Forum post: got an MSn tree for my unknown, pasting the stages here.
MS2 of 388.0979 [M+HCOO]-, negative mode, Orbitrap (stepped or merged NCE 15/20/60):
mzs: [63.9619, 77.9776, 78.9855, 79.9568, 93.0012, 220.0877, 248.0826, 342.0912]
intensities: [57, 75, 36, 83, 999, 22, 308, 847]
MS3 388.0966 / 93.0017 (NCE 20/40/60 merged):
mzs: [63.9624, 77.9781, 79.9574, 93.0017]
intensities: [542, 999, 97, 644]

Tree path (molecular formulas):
C18H18N3O5S-, minus C16H13N3O3 gives C2H5O2S-
formula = C17H17N3O3S
smiles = N(Cc1ccc(-n2cnc3ccccc32)cc1)C(=O)CS(C)(=O)=O
